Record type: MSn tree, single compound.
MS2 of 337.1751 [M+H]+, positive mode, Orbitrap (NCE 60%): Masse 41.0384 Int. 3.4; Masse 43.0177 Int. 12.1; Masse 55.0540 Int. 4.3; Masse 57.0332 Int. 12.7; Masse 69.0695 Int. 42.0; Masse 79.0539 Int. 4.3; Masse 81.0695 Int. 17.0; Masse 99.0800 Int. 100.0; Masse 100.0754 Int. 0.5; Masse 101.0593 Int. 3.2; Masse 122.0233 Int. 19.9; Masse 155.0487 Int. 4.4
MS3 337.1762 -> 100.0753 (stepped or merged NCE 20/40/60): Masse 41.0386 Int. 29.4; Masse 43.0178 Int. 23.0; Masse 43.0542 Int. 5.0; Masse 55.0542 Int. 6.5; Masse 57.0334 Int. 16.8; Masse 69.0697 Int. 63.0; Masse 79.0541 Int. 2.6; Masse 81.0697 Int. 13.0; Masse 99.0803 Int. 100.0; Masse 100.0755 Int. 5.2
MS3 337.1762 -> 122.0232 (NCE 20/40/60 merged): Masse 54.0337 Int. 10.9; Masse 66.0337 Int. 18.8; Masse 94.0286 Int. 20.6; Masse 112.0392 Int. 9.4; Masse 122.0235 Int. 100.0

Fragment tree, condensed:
C17H25N2O5+ -(C12H15NO4)-> C5H10NO+
C17H25N2O5+ -(C11H21NO3)-> C6H4NO2+
MolecularFormula: C17H24N2O5. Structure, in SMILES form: COC(=O)CCCNC(=O)c1ccc(OCC2CCOCC2)nc1.
